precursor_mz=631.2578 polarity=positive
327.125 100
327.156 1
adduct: [2M+Na]+
neutral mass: 304.1358
formula: C15H20N4OS
fragments: 327.125 C15H20N4NaOS+
instrument: Bruker timsTOF Pro 2
collision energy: 20 eV
ccs: 260.9
